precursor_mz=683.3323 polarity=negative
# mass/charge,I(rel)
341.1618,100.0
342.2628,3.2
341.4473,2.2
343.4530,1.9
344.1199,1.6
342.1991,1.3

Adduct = [2M-H]-
Formula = C18H22N4O3
Fragments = 341.1618 C18H21N4O3-
Instrument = Bruker timsTOF Pro 2
Collision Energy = 20 eV
Ccs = 257.5
